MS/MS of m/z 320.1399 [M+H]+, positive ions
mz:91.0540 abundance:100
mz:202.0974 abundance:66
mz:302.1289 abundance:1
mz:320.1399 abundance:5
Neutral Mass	319.1321
Candidate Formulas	C11H19ClFN7O (+0.8 ppm), C19H17N3O2 (+1.7 ppm), C11H21N5O4S (+3.8 ppm); 23 CHNOPSFCl formulas within 5 ppm
Formula	C19H17N3O2
Fragments	202.0974 C11H12N3O+; 91.0540 C7H7+
Smiles	O=C(Cc1ccccc1)Nc1cc(OCc2ccccc2)ncn1
Instrument	Orbitrap ID-X
Collision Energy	30% (normalized)
